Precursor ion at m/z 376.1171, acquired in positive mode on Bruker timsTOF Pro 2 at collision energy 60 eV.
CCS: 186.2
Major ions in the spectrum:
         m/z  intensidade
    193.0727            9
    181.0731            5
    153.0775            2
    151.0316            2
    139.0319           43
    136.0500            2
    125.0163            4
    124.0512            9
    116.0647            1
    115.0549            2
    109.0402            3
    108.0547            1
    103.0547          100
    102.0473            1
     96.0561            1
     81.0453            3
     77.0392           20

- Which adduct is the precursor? [M+H]+
- Enter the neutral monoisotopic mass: 375.1098
- Which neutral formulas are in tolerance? C17H18ClN5O3 (0.0 ppm), C16H22ClNO7 (+3.6 ppm), C16H19F2NO7 (-8.4 ppm), C11H16F2N9O2P (-9.2 ppm), C14H28Cl2NO4P (-9.3 ppm); 109 CHNOPSFCl formulas within 10 ppm
- Predicted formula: C17H18ClN5O3
- Parent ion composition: C17H19ClN5O3+
- SMILES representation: CC(NC(=O)Cn1cnc2c1c(=O)n(C)c(=O)n2C)c1ccccc1Cl
- Compound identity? N-[1-(2-chlorophenyl)ethyl]-2-(1,3-dimethyl-2,6-dioxo-2,3,6,7-tetrahydro-1H-purin-7-yl)acetamide
